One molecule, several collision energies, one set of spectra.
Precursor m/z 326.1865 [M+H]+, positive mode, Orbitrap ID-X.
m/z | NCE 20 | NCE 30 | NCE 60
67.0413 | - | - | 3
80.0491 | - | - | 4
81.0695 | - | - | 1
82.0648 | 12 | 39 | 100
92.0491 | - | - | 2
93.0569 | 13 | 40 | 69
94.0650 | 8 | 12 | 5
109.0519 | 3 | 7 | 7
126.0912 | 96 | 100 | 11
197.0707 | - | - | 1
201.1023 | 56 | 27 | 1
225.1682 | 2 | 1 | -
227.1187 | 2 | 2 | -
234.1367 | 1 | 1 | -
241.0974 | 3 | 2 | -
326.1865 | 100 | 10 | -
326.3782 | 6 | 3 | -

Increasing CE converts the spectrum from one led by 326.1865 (C19H24N3O2+) to one led by 82.0648 (C5H8N+).
{"formula": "C19H23N3O2", "smiles": "O=C(CCC1CCNC1)Nc1ccc(OCc2ccncc2)cc1"}
